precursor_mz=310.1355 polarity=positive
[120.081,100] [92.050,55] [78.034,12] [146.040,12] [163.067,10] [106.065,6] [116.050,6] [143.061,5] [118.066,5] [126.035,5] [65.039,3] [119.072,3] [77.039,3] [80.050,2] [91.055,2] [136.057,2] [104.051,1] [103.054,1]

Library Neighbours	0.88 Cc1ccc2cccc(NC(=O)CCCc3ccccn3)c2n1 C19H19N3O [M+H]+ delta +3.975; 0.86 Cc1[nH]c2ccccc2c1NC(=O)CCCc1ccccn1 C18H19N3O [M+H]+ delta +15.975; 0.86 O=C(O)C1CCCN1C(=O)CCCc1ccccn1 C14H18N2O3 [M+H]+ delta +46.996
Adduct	[M+H]+
Candidate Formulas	C10H18ClF2N7 (+0.6 ppm), C9H19N5O7 (-0.7 ppm), C18H16FN3O (+1.6 ppm), C17H21ClFNO (-4.4 ppm), C10H15N9O3 (-5.1 ppm); 33 CHNOPSFCl formulas within 10 ppm
Formula	C18H16FN3O
Diagnostic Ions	77.039 = phenyl
Rdbe	12
Smiles	O=C(CCCc1ccccn1)Nc1cnc2c(F)cccc2c1
Instrument	Bruker timsTOF Pro 2
Collision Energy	60 eV
Ccs	177.6
